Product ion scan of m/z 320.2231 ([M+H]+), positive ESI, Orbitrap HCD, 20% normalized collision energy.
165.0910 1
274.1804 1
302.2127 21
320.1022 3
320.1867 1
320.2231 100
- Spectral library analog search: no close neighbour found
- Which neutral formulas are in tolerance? C16H30FNO4 (-0.2 ppm), C19H29NO3 (+3.4 ppm), C17H31F2NS (+4.1 ppm), C17H26FN5 (-4.4 ppm); 5 CHNOPSFCl formulas within 5 ppm
- What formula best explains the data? C19H29NO3
- Which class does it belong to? Organoheterocyclic compounds > Tetrahydroisoquinolines
- Proposed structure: COc1cc2c(cc1OC)C1CC(O)C(CC(C)C)CN1CC2
